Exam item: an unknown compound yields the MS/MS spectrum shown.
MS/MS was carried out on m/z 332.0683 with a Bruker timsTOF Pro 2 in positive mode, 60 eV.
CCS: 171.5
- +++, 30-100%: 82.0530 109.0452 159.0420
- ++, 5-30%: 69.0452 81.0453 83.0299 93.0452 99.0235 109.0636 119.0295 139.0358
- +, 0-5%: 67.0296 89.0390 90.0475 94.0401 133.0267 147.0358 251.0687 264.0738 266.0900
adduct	[M+H]+
neutral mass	331.0602
precursor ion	C13H13F3N3O2S+
fragments	159.0420 C8H6F3+; 139.0358 C8H5F2+; 119.0295 C8H4F+
formula	C13H12F3N3O2S
rdbe	8
groups	aniline nitrogen, sulfonamide, benzene ring, pyrimidine, trifluoromethyl
smiles	c1(C(F)(F)F)ccc(S(=O)(=O)Nc2nccc(C)n2)c(C)c1
